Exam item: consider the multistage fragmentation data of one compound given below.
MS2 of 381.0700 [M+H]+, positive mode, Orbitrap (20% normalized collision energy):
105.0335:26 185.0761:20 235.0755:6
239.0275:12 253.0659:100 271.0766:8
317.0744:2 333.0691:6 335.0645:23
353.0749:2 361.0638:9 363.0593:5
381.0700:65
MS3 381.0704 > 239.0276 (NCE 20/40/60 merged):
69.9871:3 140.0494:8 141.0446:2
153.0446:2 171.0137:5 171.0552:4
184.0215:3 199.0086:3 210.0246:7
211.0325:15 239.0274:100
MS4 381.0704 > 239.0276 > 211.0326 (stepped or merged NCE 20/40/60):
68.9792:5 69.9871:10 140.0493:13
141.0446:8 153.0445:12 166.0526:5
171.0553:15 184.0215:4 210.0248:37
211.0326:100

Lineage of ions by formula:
C20H14FN2O3S+ -(C7H7FO2)-> C13H7N2OS+ -(CO)-> C12H7N2S+
{"formula": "C20H13FN2O3S", "smiles": "O=C1C(=O)N(c2nccs2)C(c2ccccc2F)C1=C(O)c1ccccc1"}
